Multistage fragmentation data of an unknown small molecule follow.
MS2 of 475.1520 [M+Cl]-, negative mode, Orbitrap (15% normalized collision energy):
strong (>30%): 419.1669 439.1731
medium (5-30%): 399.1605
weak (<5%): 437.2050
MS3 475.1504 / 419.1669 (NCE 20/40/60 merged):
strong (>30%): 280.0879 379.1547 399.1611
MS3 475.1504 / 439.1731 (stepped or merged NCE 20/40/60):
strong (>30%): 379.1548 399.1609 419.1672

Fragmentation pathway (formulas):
C24H23ClF3N4O-, minus ClFH2 gives C24H21F2N4O-
C24H23ClF3N4O-, minus ClH gives C24H22F3N4O-
{"formula": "C24H23F3N4O", "name": "Nav1.1 activator 1", "smiles": "CC(C)c1ccc(NC(=O)c2c(-c3cc(F)ccc3F)ccnc2N2CCC(F)C2)cn1"}
